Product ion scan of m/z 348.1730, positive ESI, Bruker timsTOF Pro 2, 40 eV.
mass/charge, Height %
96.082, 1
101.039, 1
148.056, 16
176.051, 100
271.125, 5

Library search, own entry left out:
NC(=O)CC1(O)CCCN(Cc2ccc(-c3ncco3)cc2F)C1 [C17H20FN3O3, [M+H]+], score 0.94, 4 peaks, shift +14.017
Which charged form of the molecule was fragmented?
[M+H]+
Neutral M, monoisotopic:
347.1645
Possible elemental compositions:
C18H22FN3O3 (+3.5 ppm), C10H27ClFN7OS (-3.8 ppm), C26H21N (-4.8 ppm), C16H30NO3PS (-7.7 ppm), C13H25N5O4S (+8.6 ppm); 51 CHNOPSFCl formulas within 10 ppm
What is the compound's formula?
C18H22FN3O3
Formula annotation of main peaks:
271.125 C16H16FN2O+; 176.051 C10H7FNO+; 148.056 C9H7FN+
Neutral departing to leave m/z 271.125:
C2H7NO2
What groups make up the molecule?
amide, alcohol, tertiary amine, benzene ring, piperidine, aryl fluoride
Annotated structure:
CNC(=O)CC1(O)CCCN(Cc2ccc(-c3ncco3)cc2F)C1
Name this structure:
2-(1-{[2-fluoro-4-(1,3-oxazol-2-yl)phenyl]methyl}-3-hydroxypiperidin-3-yl)-N-methylacetamide
